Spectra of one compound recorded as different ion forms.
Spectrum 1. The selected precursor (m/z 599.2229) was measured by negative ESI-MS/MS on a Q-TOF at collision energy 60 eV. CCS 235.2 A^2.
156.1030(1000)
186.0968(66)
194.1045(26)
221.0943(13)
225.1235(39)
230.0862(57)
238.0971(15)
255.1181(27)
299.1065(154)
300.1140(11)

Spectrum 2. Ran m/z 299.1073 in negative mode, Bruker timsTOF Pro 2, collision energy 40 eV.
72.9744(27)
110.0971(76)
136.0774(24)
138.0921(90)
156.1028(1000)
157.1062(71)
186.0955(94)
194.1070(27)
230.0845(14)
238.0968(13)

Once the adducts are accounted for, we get 300.1151 from 599.2229 as [2M-H]-, 300.1146 from 299.1073 as [M-H]-.
Neutral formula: C13H20N2O4S
Annotate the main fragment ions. from the [M-H]- precursor, 156.1028 C8H14NO2-, 138.0921 C8H12NO-, 110.0971 C7H12N-
What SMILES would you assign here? O=C(O)CCC1CCCCN1C(=O)CN1CSCC1=O
Give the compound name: 3-{1-[2-(4-oxo-1,3-thiazolidin-3-yl)acetyl]piperidin-2-yl}propanoic acid
